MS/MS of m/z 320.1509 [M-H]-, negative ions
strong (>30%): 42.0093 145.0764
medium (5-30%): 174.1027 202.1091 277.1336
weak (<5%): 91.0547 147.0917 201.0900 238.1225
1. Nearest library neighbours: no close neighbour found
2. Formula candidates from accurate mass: C10H23N7O3S (-0.4 ppm), C10H20F5N5O (-1.9 ppm), C18H19N5O (-2.4 ppm); 13 CHNOPSFCl formulas within 5 ppm
3. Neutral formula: C18H19N5O
4. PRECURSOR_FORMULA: C18H18N5O-
5. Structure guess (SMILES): Cc1ccc(-n2nnnc2CNC(=O)Cc2ccccc2)cc1C
6. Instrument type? Orbitrap ID-X
7. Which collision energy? NCE 30%
